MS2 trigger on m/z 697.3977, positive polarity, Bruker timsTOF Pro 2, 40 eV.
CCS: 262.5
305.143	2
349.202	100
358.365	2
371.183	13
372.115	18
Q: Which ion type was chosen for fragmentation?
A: [2M+H]+
Q: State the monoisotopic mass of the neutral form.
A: 348.1950
Q: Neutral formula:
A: C21H24N4O
Q: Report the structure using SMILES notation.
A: CCN(C(=O)Cc1ccc(NCc2nccn2C)cc1)c1ccccc1
